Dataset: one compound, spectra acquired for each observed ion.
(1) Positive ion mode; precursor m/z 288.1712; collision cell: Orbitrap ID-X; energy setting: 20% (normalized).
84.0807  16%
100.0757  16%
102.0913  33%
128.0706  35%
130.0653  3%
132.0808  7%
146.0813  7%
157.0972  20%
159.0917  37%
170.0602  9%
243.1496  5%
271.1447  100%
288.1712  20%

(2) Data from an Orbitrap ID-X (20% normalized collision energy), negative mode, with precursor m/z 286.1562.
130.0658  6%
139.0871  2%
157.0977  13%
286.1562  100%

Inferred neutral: 287.1639 from 288.1712 as [M+H]+; 287.1635 from 286.1562 as [M-H]-
Formula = C16H21N3O2
Fragments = from the [M+H]+ precursor, 271.1447 C16H19N2O2+, 159.0917 C10H11N2+, 157.0972 C7H13N2O2+, 128.0706 C6H10NO2+, 102.0913 C5H12NO+
Name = (2R)-2-amino-1-(3-hydroxypiperidin-1-yl)-3-(1H-indol-3-yl)propan-1-one
Smiles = OC1CCCN(C(=O)C(N)Cc2c[nH]c3ccccc23)C1
